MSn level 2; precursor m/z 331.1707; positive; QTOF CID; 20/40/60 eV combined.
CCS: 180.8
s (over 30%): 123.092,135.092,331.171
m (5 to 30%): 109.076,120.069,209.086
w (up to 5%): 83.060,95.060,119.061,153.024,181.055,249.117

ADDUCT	[M+H]+
FORMULA	C16H22N6S
GROUPS	thioether, pyrrolidine, imidazole, pyrimidine
NAME	4-{6-[3-(1-methyl-1H-imidazol-2-yl)pyrrolidin-1-yl]pyrimidin-4-yl}thiomorpholine
SMILES	n1ccn(C)c1C1CCN(c2cc(N3CCSCC3)ncn2)C1
